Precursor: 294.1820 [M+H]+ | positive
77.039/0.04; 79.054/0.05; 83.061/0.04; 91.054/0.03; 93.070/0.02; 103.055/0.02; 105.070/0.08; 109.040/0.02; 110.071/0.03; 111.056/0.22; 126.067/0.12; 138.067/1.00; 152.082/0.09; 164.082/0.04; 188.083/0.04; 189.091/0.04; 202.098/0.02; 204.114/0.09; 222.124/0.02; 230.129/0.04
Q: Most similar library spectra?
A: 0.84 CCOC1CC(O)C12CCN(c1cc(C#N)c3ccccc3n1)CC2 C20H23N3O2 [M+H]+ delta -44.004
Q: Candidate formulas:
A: C15H23N3O3 (+2.7 ppm), C10H24ClN7O (+5.6 ppm), C13H20FN7 (-5.8 ppm), C12H27N3O3S (-8.8 ppm); 14 CHNOPSFCl formulas within 10 ppm
Q: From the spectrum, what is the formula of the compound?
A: C15H23N3O3
Q: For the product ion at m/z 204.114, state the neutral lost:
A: C4H10O2
Q: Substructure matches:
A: alcohol; piperidine
Q: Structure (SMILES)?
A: CCOC1CC(O)C12CCN(c1nccn(C)c1=O)CC2
Q: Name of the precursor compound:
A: 3-{1-ethoxy-3-hydroxy-7-azaspiro[3.5]nonan-7-yl}-1-methyl-1,2-dihydropyrazin-2-one
Q: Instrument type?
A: Bruker timsTOF Pro 2
Q: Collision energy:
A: 40 eV
Q: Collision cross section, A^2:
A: 168.8
